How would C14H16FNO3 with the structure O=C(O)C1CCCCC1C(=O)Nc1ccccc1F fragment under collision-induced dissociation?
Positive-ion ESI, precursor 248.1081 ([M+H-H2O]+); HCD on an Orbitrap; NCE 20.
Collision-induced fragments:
+++ (over 30%): m/z 83.0852 138.0349 220.1135 248.1085
++ (5 to 30%): m/z 55.0540 81.0696
+ (up to 5%): m/z 156.0454 202.1030
